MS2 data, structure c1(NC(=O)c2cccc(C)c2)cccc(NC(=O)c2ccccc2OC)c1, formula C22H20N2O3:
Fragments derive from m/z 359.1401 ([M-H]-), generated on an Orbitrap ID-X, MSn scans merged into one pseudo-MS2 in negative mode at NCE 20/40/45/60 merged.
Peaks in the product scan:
strong (>30%): 251.082 [C15H11N2O2-] 359.139 [C22H19N2O3-]
medium (5-30%): 41.998 [CNO-] 133.041 [C7H5N2O-] 159.020 [C8H3N2O2-] 253.061 [C14H9N2O3-]
weak (<5%): 103.040
